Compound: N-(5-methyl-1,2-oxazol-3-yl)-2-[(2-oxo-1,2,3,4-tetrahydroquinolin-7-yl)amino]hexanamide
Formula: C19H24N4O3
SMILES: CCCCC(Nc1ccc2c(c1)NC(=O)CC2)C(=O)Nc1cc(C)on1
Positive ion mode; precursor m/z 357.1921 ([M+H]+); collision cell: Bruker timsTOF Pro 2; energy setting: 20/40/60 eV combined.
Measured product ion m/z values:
HIGH | 175.0870 231.1499
MID | 187.0870 188.0944 259.1446
LOW | 99.0558 119.0713 133.0764 147.0674 161.0736 162.0788 163.0868 202.0740
